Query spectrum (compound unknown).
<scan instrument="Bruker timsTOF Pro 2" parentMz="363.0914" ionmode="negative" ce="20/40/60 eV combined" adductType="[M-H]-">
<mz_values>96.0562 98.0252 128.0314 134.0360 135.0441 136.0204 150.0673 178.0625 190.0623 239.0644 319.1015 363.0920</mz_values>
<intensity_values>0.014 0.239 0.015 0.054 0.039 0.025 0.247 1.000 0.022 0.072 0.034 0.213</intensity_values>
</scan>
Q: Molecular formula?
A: C16H14F2N4O4
Q: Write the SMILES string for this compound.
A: O=C(O)Cn1ccc(NC(=O)C2CC(=O)N(c3ccc(F)cc3F)C2)n1
Q: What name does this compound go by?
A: 2-{3-[1-(2,4-difluorophenyl)-5-oxopyrrolidine-3-amido]-1H-pyrazol-1-yl}acetic acid
